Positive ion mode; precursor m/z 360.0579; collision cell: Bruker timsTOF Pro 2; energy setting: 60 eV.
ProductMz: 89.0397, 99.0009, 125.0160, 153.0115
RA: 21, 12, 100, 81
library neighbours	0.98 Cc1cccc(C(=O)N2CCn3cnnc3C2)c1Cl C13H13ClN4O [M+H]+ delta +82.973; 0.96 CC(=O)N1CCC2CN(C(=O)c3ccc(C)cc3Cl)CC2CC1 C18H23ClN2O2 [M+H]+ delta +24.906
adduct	[M+H]+
formula	C17H14ClN3O2S
precursor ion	C17H15ClN3O2S+
diagnostic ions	125.0160 = chlorobenzyl
smiles	COc1cccc(-c2nsc(NC(=O)c3ccc(C)cc3Cl)n2)c1
name	2-chloro-N-[3-(3-methoxyphenyl)-1,2,4-thiadiazol-5-yl]-4-methylbenzamide
